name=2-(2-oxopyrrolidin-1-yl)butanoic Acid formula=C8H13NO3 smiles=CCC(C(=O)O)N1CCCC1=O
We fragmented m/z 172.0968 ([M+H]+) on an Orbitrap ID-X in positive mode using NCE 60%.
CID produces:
41.0387; 146 C3H5+ | 55.0543; 47 C4H7+ | 56.0496; 39 C3H6N+ | 58.0652; 186 C3H8N+ | 68.0495; 20 C4H6N+ | 69.0336; 999 C4H5O+ | 70.0652; 56 C4H8N+ | 98.0603; 23 C5H8NO+ | 98.0967; 111 C6H12N+ | 126.0918; 167 C7H12NO+
